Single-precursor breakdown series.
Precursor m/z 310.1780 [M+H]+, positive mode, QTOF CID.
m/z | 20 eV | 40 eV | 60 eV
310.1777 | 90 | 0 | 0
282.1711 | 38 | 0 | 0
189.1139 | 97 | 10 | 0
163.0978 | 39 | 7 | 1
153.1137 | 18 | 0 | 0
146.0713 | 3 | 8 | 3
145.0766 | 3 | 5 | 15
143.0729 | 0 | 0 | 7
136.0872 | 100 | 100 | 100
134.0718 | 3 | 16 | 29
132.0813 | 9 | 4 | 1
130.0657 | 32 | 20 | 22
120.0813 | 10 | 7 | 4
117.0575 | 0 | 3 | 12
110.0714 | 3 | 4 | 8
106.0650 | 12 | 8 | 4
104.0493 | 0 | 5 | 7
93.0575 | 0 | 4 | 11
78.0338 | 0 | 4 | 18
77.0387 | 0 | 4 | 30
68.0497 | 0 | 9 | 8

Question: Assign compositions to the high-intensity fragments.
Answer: 189.1139 C10H13N4+, 163.0978 C8H11N4+, 153.1137 C7H13N4+, 136.0872 C7H10N3+, 134.0718 C7H8N3+, 77.0387 C6H5+
Question: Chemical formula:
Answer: C16H19N7
Question: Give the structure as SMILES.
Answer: Cc1nc2n(n1)CC(NCc1cn(-c3ccccc3)nn1)CC2
